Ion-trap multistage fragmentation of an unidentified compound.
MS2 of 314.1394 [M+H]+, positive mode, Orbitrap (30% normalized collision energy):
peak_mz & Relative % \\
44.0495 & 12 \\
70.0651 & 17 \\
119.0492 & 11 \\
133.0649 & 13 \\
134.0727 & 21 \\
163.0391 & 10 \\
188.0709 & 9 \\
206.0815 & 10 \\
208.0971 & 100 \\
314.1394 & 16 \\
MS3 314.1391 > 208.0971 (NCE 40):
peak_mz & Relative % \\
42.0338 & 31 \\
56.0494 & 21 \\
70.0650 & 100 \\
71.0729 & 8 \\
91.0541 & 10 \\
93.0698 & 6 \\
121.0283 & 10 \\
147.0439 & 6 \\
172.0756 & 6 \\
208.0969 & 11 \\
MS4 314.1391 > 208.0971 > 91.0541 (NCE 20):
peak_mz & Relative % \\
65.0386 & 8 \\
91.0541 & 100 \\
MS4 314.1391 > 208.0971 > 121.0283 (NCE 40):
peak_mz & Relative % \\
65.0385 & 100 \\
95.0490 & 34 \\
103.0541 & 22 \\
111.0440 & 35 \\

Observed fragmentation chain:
C18H20NO4+ -(C7H6O)-> C11H14NO3+ -(C4H7NO3)-> C7H7+
C18H20NO4+ -(C7H6O)-> C11H14NO3+ -(C4H9NO)-> C7H5O2+
Elemental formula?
C18H19NO4
Proposed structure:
O=C(O)c1cccc(OCCN2CCOc3ccccc3C2)c1
